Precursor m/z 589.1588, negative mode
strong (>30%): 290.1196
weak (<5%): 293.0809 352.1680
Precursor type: [2M-H]-. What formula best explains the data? C12H14ClN5O2. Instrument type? Bruker timsTOF Pro 2. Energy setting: 20 eV. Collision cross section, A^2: 231.8.
